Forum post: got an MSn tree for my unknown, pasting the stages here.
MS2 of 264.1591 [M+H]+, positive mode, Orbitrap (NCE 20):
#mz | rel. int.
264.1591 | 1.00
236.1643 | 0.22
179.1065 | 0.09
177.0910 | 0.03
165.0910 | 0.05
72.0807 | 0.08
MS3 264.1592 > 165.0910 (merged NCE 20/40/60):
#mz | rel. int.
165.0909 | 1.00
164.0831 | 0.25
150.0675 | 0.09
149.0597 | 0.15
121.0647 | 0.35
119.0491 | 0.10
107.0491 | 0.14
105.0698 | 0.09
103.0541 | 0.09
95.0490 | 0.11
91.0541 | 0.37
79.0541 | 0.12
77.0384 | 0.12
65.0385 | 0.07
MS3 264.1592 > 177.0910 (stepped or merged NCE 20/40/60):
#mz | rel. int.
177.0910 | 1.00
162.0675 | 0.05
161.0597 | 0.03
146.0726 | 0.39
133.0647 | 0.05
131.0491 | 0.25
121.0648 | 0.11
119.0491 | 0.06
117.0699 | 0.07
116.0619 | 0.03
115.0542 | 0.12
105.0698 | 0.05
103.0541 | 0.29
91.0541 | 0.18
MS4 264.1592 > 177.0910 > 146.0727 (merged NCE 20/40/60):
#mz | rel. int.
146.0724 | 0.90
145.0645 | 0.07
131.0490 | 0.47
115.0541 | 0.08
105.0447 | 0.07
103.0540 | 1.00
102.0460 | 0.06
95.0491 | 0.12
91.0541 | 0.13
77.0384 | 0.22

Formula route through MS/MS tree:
C15H22NO3+ -(C5H9NO)-> C10H13O2+
C15H22NO3+ -(C4H9NO)-> C11H13O2+ -(CH3O)-> C10H10O+
FORMULA: C15H21NO3
SMILES: CCCN1CCc2cc(OC)c(OC)cc2CC1=O
